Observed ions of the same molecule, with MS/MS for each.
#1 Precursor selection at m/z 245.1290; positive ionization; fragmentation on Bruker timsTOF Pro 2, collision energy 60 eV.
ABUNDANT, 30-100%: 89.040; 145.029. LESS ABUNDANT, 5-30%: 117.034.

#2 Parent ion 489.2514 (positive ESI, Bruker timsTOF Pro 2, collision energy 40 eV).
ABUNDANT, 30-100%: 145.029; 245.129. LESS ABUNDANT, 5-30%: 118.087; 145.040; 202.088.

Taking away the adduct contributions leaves 244.1217 from 245.1290 as [M+H]+; 244.1221 from 489.2514 as [2M+H]+.
Candidate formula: C14H16N2O2. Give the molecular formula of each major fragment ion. from the [2M+H]+ precursor, 245.129 C14H17N2O2+, 145.029 C9H5O2+. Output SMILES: CC1CN(C(=O)c2coc3ccccc23)CCN1.
